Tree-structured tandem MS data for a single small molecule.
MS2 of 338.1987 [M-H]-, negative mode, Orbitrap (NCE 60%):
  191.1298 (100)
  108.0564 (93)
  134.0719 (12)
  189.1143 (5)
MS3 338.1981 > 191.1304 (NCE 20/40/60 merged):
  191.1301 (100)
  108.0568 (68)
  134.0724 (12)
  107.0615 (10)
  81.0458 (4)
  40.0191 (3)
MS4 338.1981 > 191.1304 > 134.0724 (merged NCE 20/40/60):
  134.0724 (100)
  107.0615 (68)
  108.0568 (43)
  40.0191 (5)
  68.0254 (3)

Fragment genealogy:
C19H24N5O- -(C9H9NO)-> C10H15N4- -(C3H7N)-> C7H8N3-
- Empirical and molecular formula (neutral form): C19H25N5O
- Resolved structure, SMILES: Cc1cc(NC2CCN(C(=O)Nc3ccc(C)c(C)c3)CC2)ncn1
- Compound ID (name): N-(3,4-Dimethylphenyl)-4-[(6-methylpyrimidin-4-yl)amino]piperidine-1-carboxamide
